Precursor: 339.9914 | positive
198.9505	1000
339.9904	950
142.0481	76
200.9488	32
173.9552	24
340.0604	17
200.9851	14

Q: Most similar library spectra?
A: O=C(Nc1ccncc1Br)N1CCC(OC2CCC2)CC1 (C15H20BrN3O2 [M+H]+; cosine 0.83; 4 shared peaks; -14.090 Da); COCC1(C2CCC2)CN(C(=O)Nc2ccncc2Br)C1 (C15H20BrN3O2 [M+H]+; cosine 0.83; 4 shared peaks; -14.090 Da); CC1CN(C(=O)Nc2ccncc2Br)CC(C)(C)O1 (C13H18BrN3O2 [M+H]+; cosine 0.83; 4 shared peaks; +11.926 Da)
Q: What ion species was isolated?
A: [M+H]+
Q: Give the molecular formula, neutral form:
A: C10H9BrF3N3O2
Q: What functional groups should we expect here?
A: alcohol; urea; pyridine; trifluoromethyl; aryl bromide
Q: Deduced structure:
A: O=C(Nc1ccncc1Br)N1CC(O)(C(F)(F)F)C1
Q: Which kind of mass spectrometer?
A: Bruker timsTOF Pro 2
Q: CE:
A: 20 eV
